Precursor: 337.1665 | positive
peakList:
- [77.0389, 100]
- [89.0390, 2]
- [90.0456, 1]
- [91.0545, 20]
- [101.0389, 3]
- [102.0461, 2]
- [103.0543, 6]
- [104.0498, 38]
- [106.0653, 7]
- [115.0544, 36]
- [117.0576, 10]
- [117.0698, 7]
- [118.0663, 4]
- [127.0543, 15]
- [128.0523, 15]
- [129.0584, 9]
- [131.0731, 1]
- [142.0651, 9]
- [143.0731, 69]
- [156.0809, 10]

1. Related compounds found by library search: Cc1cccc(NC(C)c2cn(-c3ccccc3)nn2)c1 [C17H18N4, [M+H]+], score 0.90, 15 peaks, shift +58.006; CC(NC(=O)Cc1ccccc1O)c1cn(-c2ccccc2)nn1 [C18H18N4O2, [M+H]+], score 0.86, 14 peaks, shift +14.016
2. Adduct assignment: [M+H]+
3. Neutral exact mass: 336.1586
4. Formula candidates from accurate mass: C13H26Cl2N6 (-1.1 ppm), C19H20N4O2 (+1.8 ppm), C8H23ClF2N8O2 (-2.5 ppm), C18H24O6 (+5.8 ppm), C17H30Cl2O2 (-9.1 ppm); 44 CHNOPSFCl formulas within 10 ppm
5. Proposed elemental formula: C19H20N4O2
6. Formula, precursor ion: C19H21N4O2+
7. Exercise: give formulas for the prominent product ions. 143.0731 C10H9N+; 142.0651 C10H8N+; 129.0584 C9H7N+; 117.0576 C8H7N+; 115.0544 C9H7+; 104.0498 C7H6N+; 91.0545 C7H7+; 77.0389 C6H5+
8. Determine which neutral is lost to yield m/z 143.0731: C9H12N3O2
9. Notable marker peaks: 91.0545 = benzyl/tropylium, 77.0389 = phenyl
10. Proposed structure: COC(=O)Cc1cccc(NC(C)c2cn(-c3ccccc3)nn2)c1
11. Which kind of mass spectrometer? Bruker timsTOF Pro 2
12. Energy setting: 60 eV
13. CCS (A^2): 181.1
